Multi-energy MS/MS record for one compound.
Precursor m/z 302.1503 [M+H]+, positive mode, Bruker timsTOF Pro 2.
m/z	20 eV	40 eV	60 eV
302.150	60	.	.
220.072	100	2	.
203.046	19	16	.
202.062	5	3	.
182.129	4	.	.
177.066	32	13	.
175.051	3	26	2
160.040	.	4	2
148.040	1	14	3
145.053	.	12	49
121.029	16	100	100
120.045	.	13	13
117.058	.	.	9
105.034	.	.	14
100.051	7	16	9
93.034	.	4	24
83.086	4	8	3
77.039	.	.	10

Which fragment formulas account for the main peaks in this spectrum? 220.072 C10H10N3O3+; 203.046 C10H7N2O3+; 177.066 C9H9N2O2+; 175.051 C9H7N2O2+; 100.051 C3H6N3O+; 93.034 C6H5O+; 77.039 C6H5+. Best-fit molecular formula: C16H19N3O3. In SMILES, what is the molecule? O=C(Cc1noc(-c2ccccc2O)n1)NC1CCCCC1.
